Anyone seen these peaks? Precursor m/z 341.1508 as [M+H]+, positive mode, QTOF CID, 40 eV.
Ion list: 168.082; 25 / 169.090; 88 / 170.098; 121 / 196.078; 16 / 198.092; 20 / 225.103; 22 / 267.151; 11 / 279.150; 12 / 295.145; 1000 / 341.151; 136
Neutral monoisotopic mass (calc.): 340.1423. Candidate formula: C19H20N2O4. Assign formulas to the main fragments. 295.145 C18H19N2O2+, 170.098 C12H12N+, 169.090 C12H11N+. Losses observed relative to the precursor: CH2O2 (formic acid (or H2O + CO)) to 295.145. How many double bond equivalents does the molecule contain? 11. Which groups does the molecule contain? carboxylic acid, amide, alcohol, benzene ring, pyridine, piperidine. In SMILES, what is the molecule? C1(c2cc(C(=O)N3CCCC(O)(C(=O)O)C3)c3ccccc3n2)CC1. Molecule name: 1-(2-cyclopropylquinoline-4-carbonyl)-3-hydroxypiperidine-3-carboxylic acid.
